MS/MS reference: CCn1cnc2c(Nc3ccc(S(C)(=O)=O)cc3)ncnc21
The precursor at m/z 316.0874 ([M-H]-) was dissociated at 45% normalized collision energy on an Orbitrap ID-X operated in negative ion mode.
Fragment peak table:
237.1009 100 C13H11N5-
240.0877 21
253.0958 19
316.0867 45 C14H14N5O2S-
